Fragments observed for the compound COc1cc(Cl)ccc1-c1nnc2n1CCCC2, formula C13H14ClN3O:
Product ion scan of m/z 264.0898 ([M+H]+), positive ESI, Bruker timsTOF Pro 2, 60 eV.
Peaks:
mass/charge,Relative intensity,ion
95.0607,340,
141.0105,279,C7H6ClO+
154.0056,999,
209.0347,210,C9H8ClN3O+
222.0435,181,C10H9ClN3O+
248.0592,684,C12H11ClN3O+
